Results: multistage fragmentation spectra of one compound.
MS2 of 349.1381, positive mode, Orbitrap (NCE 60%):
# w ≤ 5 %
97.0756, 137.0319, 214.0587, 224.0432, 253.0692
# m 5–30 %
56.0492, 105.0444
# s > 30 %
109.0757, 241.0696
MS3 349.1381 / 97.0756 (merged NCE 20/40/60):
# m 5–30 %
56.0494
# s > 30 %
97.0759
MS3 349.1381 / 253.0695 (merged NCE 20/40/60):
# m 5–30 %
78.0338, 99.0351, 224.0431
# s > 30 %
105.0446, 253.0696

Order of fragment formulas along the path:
C16H16F3N6+, minus C11H7F3N4 gives C5H9N2+
C16H16F3N6+, minus C5H8N2 gives C11H8F3N4+
{"adduct": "[M+H]+", "formula": "C16H15F3N6", "smiles": "Cc1c(CNc2cc(C(F)(F)F)nc(-c3cccnc3)n2)cnn1C"}
